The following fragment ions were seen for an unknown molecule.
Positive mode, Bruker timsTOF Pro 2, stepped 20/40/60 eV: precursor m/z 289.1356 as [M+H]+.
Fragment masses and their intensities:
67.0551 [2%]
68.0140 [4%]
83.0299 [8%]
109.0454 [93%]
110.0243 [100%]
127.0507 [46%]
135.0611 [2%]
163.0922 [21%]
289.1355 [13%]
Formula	C16H17FN2O2
Smiles	C1CC(NC(=O)c2ncoc2C)CC1c1cccc(F)c1
